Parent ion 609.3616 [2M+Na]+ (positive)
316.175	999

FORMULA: C14H23N5O2
INSTRUMENT: Bruker timsTOF Pro 2
COLLISION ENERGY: 20 eV
CCS: 248.8
